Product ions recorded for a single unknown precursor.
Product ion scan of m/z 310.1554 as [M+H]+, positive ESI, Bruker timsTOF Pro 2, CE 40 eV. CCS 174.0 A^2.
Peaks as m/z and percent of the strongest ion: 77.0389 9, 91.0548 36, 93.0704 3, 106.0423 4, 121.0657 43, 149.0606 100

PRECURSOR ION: C18H20N3O2+
FRAGMENTS: 149.0606 C9H9O2+; 121.0657 C8H9O+; 91.0548 C7H7+
FORMULA: C18H19N3O2
RDBE: 11
SMILES: C(C#N)CN(Cc1ccccn1)C(=O)c1ccc(C)c(OC)c1
NAME: N-(2-cyanoethyl)-3-methoxy-4-methyl-N-[(pyridin-2-yl)methyl]benzamide
